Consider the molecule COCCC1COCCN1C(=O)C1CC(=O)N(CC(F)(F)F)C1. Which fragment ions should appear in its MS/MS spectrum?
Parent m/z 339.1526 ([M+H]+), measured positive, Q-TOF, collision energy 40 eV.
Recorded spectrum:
86.0601/100.0 "C4H8NO+",112.0372/14.4 "C3H5F3N+",140.0713/13.7,166.0481/68.8 "C6H7F3NO+",168.0660/19.6 "C8H10NO3+",168.1027/19.1,279.0950/17.7 "C11H14F3N2O3+",307.1264/27.4 "C13H18F3N2O3+"
